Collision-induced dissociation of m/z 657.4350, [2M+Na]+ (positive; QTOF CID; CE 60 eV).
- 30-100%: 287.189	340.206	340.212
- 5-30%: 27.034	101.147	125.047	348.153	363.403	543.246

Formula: C17H27N5O
Smiles: C(C)N(C(=O)C(C)Nc1ccn(CCC#N)n1)C1CCCCC1
Name: 2-{[1-(2-cyanoethyl)-1H-pyrazol-3-yl]amino}-N-cyclohexyl-N-ethylpropanamide
